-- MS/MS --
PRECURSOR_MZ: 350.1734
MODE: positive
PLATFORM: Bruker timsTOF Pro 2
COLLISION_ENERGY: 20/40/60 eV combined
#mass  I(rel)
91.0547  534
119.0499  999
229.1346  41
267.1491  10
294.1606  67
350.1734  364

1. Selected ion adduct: [M+H]+
2. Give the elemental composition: C18H19N7O
3. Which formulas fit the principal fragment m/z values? 229.1346 C14H17N2O+; 119.0499 C8H7O+; 91.0547 C7H7+
4. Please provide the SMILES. Cc1ccccc1C(=O)N1CC2CC(Nc3ccc4nnnn4n3)C2C1
